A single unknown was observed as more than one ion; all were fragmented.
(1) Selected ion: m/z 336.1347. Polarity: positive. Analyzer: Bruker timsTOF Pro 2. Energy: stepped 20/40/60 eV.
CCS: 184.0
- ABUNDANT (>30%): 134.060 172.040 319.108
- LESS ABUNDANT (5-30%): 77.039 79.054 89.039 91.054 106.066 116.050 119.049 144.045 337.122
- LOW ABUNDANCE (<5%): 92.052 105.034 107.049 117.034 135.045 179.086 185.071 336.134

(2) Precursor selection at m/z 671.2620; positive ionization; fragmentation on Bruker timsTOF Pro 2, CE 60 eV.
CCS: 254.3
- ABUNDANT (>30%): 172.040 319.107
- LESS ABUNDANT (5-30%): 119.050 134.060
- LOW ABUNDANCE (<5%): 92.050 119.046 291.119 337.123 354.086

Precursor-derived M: 335.1274 from 336.1347 as [M+H]+; 335.1274 from 671.2620 as [2M+H]+.
- Best-fit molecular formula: C19H17N3O3
- For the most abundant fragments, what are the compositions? from the [2M+H]+ precursor, 319.107 C19H15N2O3+, 172.040 C10H6NO2+, 134.060 C8H8NO+, 119.050 C8H7O+
- Proposed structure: CN(Cc1cccc(C(N)=O)c1)C(=O)c1ccc(-c2cnco2)cc1
